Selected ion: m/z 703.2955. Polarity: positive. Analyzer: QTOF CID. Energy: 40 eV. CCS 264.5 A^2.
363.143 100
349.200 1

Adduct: [2M+Na]+
Formula: C18H20N4O3
